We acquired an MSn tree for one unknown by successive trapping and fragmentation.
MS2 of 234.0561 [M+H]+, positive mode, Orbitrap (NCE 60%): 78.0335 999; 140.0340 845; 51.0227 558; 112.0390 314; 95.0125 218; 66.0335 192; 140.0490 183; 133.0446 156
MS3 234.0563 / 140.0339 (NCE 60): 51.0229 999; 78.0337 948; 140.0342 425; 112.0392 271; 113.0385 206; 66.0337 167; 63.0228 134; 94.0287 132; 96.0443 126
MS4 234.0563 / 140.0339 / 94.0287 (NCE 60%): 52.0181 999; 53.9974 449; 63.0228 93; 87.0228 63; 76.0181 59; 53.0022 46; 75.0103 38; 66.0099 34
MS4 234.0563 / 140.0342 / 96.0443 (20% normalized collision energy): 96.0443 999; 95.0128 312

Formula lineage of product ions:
C12H9FNO3+, minus C6H3F gives C6H6NO3+, minus CH2O2 gives C5H4NO+
C12H9FNO3+, minus C6H3F gives C6H6NO3+, minus CO2 gives C5H6NO+
Which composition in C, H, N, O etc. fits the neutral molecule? C12H8FNO3. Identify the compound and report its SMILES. O=C(O)c1ccc(Oc2ccccc2F)nc1. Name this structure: 6-(2-fluorophenoxy)pyridine-3-carboxylic acid.
